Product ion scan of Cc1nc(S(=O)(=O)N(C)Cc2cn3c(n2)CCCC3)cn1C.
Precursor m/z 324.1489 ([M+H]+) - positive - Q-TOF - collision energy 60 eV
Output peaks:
# MAJOR (above 30% of base peak)
135.092 [C8H11N2+]
# MODERATE (5-30%)
120.068 [C7H8N2+]	94.052 [C5H6N2+]	107.060 [C6H7N2+]	108.081	118.066 [C8H8N+]
# MINOR (below 5%)
80.050 [C5H6N+]	91.054	93.057 [C6H7N+]	119.063	94.064	133.076 [C8H9N2+]	82.065	81.045 [C4H5N2+]
CCS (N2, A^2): 174.6
